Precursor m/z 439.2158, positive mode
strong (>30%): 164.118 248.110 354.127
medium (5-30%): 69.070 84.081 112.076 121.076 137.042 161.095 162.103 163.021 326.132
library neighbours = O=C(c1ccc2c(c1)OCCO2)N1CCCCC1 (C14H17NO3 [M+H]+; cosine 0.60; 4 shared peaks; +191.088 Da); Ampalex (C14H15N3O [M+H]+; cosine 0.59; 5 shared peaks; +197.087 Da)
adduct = [M+H]+
formula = C24H30N4O2S
fragments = 354.127 C19H20N3O2S+; 248.110 C14H18NOS+; 164.118 C9H14N3+; 162.103 C9H12N3+; 137.042 C8H9S+; 121.076 C7H9N2+; 112.076 C6H10NO+; 69.070 C5H9+
diagnostic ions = 84.081 = tetrahydropyridinium (piperidine type)
smiles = O=C(c1cc2c(s1)CCC(C(=O)N1CCN(c3ccccn3)CC1)C2)N1CCCCC1
name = 1-[2-(PIPERIDINE-1-CARBONYL)-4,5,6,7-TETRAHYDRO-1-BENZOTHIOPHENE-5-CARBONYL]-4-(PYRIDIN-2-YL)PIPERAZINE
instrument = Orbitrap ID-X
collision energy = NCE 45
